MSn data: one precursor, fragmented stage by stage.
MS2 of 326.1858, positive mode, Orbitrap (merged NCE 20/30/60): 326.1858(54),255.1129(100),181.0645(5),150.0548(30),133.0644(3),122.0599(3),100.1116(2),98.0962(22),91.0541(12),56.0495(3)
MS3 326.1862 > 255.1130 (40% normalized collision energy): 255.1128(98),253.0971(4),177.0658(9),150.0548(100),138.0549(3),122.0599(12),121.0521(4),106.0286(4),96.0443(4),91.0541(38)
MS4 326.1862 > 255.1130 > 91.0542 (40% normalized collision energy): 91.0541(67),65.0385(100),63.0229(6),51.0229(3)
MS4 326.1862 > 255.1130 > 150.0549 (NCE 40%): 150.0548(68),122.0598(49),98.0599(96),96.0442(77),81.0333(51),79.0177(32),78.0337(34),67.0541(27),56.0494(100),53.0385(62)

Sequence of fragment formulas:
C19H24N3O2+ -(C4H9N)-> C15H15N2O2+ -(C8H8N2O2)-> C7H7+
C19H24N3O2+ -(C4H9N)-> C15H15N2O2+ -(C7H7N)-> C8H8NO2+
Q: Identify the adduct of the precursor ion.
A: [M+H]+
Q: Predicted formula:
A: C19H23N3O2
Q: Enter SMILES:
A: O=C(NCc1ccccc1)c1ccc(=O)n(CCN2CCCC2)c1
Q: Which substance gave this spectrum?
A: N-BENZYL-6-OXO-1-[2-(PYRROLIDIN-1-YL)ETHYL]-1,6-DIHYDROPYRIDINE-3-CARBOXAMIDE
